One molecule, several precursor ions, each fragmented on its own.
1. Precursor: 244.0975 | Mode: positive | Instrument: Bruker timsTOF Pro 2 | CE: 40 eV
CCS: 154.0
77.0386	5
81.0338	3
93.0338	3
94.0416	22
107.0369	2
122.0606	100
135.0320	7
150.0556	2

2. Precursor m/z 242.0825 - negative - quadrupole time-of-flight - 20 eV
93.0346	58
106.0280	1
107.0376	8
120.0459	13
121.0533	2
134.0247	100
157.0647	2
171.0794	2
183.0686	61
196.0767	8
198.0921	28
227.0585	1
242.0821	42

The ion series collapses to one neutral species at 243.0902 from 244.0975 as [M+H]+; 243.0898 from 242.0825 as [M-H]-.
Predicted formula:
C14H13NO3
Give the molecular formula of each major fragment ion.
from the [M-H]- precursor, 198.0921 C13H12NO-, 183.0686 C12H9NO-, 134.0247 C7H4NO2-, 120.0459 C7H6NO-, 93.0346 C6H5O-
Any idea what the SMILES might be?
CN(C(=O)Oc1ccccc1)c1ccc(O)cc1
